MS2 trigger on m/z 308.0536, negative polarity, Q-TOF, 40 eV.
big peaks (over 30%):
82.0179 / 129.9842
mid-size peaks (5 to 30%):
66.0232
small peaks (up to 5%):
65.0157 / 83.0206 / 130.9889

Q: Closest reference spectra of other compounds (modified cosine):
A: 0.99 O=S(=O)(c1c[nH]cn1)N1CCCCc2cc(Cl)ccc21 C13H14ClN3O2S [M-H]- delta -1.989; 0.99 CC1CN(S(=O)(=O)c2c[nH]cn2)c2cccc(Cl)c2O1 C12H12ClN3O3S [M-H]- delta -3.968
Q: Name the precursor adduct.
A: [M-H]-
Q: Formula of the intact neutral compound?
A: C13H15N3O2S2
Q: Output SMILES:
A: CC1Sc2ccccc2N(S(=O)(=O)c2c[nH]cn2)C1C
